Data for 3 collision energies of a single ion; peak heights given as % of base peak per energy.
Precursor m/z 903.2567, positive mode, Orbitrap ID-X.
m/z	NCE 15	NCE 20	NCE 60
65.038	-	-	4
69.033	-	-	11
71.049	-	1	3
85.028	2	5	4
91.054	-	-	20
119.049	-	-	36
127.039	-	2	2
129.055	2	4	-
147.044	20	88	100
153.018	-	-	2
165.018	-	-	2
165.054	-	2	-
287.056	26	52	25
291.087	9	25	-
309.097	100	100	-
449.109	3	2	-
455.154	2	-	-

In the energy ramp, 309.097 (C15H17O7+) starts as the base peak and 147.044 (C9H7O2+) ends as it.
Which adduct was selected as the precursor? [M+H]+
Annotate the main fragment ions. 309.097 C15H17O7+, 291.087 C15H15O6+, 287.056 C15H11O6+, 147.044 C9H7O2+, 119.049 C8H7O+, 91.054 C7H7+, 69.033 C4H5O+
Deduce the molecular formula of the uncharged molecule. C42H46O22
Putative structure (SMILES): CC1OC(OC2C(Oc3c(-c4ccc(O)cc4)oc4cc(OC5OC(CO)C(O)C(O)C5OC(=O)C=Cc5ccc(O)cc5)cc(O)c4c3=O)OC(CO)C(O)C2O)C(O)C(O)C1O
